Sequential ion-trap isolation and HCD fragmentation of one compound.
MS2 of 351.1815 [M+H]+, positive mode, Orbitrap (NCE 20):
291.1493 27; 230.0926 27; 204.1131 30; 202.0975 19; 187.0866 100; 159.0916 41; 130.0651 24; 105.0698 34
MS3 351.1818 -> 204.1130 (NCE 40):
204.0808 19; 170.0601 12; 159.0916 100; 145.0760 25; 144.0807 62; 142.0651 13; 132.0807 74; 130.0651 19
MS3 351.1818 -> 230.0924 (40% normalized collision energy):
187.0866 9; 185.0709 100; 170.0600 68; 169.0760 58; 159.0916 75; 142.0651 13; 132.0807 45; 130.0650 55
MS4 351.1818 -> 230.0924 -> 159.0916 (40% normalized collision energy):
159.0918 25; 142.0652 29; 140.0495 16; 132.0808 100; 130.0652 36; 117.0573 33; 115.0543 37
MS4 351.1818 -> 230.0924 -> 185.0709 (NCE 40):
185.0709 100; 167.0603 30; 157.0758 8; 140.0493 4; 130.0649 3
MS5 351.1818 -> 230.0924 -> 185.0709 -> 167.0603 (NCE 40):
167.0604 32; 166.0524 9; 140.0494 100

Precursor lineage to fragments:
C20H23N4O2+ -(C9H9NO)-> C11H14N3O+
C20H23N4O2+ -(C8H11N)-> C12H12N3O2+ -(C2HNO2)-> C10H11N2+
C20H23N4O2+ -(C8H11N)-> C12H12N3O2+ -(CH3NO)-> C11H9N2O+ -(H2O)-> C11H7N2+
Determine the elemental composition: C20H22N4O2
Molecular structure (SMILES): CC(NC(=O)C(Cc1c[nH]c2ccccc12)NC(N)=O)c1ccccc1
